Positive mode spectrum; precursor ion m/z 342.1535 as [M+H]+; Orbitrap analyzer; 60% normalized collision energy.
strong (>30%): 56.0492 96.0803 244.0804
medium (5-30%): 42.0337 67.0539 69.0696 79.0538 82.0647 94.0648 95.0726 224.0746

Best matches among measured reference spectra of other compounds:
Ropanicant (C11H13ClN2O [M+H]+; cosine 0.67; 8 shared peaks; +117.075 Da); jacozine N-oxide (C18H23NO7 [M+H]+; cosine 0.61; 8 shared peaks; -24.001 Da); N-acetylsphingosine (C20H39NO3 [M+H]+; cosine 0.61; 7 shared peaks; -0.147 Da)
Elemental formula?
C15H18F3N5O
Main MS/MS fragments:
244.0804 C9H9F3N5+; 96.0803 C6H10N+; 56.0492 C3H6N+
Can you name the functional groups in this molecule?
piperidine, trifluoromethyl
Connectivity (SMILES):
Cc1c(N2CCC3(CCO3)CC2)nn2c(C(F)(F)F)nnc2c1C
